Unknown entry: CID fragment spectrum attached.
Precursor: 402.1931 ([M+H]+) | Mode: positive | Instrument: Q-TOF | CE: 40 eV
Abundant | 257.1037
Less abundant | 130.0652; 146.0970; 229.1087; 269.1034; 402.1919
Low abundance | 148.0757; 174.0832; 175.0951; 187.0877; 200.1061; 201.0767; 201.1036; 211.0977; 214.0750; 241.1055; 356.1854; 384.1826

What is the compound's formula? C23H23N5O2. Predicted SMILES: c1c(N2CC(C(=O)Nc3[nH]nc(-c4ccncc4)c3C)CC2=O)ccc2c1CCC2.
